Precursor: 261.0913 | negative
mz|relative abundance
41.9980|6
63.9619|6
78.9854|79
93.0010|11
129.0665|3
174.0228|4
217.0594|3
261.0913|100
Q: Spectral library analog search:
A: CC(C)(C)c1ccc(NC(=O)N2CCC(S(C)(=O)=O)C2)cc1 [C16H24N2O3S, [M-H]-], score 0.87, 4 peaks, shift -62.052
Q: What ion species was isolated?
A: [M-H]-
Q: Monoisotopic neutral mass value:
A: 262.0987
Q: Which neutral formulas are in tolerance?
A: C13H15ClN4 (+0.2 ppm), C10H18N2O4S (-0.6 ppm), C18H14O2 (-3.1 ppm), C10H16ClFN4O (-4.2 ppm), C11H19FN2S2 (+4.6 ppm); 11 CHNOPSFCl formulas within 5 ppm
Q: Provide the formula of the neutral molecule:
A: C10H18N2O4S
Q: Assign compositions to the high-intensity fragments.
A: 93.0010 C2H5O2S-; 78.9854 CH3O2S-; 63.9619 O2S-
Q: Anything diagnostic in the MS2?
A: 41.9980 = cyanate
Q: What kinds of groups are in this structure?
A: sulfone; urea; morpholine
Q: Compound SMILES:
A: O=C(NC1CCCS(=O)(=O)C1)N1CCOCC1
Q: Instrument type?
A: Orbitrap ID-X
Q: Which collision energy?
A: 20% (normalized)
